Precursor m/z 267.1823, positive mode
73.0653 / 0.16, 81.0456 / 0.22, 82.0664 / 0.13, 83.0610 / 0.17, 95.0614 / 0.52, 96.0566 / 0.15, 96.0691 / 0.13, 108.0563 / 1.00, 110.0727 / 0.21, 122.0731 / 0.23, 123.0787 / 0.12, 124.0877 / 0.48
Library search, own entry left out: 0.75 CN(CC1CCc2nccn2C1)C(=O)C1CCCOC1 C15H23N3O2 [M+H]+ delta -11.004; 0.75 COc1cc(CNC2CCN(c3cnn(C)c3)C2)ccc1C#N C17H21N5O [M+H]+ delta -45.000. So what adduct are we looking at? [M+H]+. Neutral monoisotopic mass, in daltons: 266.1743. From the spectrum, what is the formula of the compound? C13H22N4O2. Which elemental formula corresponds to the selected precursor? C13H23N4O2+. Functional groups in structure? amide; methoxy; piperazine; pyrazole. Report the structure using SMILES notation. CCC(OC)C(=O)N1CCN(c2cnn(C)c2)CC1. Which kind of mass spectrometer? Bruker timsTOF Pro 2. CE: 60 eV. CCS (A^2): 165.1.
